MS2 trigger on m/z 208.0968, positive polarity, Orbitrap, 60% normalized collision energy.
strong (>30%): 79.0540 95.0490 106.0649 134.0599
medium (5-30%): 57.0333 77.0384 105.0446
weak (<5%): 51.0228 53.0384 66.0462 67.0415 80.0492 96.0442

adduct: [M+H]+
neutral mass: 207.0895
precursor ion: C11H14NO3+
fragments: 134.0599 C8H8NO+; 106.0649 C7H8N+; 95.0490 C6H7O+; 79.0540 C6H7+; 77.0384 C6H5+; 57.0333 C3H5O+
diagnostic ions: 77.0384 = phenyl
formula: C11H13NO3
rdbe: 6
groups: carboxylic acid; amide; benzene ring
smiles: N(C(=O)CC)c1c(C)cccc1C(=O)O
